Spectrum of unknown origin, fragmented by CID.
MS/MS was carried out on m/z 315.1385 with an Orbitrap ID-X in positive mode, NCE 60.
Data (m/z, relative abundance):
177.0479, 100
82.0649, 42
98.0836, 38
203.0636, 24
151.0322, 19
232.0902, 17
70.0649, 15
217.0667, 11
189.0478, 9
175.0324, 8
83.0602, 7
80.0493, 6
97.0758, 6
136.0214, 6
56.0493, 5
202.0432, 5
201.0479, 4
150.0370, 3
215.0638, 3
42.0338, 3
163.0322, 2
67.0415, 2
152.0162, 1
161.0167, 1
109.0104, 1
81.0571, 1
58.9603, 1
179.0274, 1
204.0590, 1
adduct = [M+H]+
formula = C15H18N6S
smiles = Cn1ncnc1CN1CCN(c2nsc3ccccc23)CC1
name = 3-{4-[(1-methyl-1H-1,2,4-triazol-5-yl)methyl]piperazin-1-yl}-1,2-benzothiazole
